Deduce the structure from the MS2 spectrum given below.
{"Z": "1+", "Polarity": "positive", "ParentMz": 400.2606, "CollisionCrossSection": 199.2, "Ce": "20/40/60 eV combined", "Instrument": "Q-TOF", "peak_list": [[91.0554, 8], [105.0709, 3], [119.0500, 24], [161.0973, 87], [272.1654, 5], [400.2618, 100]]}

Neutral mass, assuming [M+H]+: 400.2606 - 1.0073 = 399.2533 Da.
Taking C23H33N3O3 from the 44 candidates at 10 ppm (+2.8 ppm error, RDBE 9).
Breaking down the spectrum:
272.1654 C17H22NO2+, loss of C6H12N2O
161.0973 C11H13O+, loss of C12H21N3O2
119.0500 C8H7O+, loss of C15H27N3O2
91.0554 C7H7+, loss of C16H27N3O3; benzyl/tropylium
Annotated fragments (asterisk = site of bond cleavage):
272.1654 *C(=O)C1CCN(Cc2cccc3c2OC(C)(C)C3)CC1
161.0973 *Cc1cccc2c1OC(C)(C)C2
Output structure CC1(C)Cc2cccc(CN3CCC(C(=O)N4CCC(C(N)=O)CC4)CC3)c2O1, formula C23H33N3O3.
